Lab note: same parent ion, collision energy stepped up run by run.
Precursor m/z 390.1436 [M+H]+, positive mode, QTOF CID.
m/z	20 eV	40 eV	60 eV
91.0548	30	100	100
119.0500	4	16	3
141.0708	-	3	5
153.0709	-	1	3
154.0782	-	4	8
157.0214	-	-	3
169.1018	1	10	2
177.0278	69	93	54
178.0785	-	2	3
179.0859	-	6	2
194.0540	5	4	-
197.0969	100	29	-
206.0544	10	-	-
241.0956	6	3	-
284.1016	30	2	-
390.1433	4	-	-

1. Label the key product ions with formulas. 284.1016 C13H13F3N3O+, 177.0278 C6H4F3N2O+
2. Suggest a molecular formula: C20H18F3N3O2
3. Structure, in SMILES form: O=C(NCc1ccccc1OCc1ccccc1)c1cnn(CC(F)(F)F)c1
